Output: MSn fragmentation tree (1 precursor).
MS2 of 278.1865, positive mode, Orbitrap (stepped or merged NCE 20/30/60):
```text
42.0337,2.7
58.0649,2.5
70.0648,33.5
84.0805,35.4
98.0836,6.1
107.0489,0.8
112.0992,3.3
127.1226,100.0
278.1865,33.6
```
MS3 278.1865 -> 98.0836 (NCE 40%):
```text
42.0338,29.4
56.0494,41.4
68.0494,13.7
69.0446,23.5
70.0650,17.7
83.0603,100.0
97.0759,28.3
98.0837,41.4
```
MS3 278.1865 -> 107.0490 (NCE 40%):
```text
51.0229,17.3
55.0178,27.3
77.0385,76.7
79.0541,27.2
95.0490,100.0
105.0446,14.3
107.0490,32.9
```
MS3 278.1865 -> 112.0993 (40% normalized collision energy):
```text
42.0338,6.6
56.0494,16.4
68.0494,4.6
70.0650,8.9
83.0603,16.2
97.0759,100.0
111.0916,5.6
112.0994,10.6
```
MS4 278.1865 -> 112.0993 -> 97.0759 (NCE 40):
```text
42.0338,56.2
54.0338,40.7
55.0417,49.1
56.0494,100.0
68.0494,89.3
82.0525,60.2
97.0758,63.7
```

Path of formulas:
C15H24N3O2+ -(C10H14NO2)-> C5H10N2+
C15H24N3O2+ -(C8H17N3O)-> C7H7O+
C15H24N3O2+ -(C9H12NO2)-> C6H12N2+ -(CH3)-> C5H9N2+
{"adduct": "[M+H]+", "formula": "C15H23N3O2", "smiles": "CC(C(=O)NCc1cccc(O)c1)N1CCN(C)CC1"}
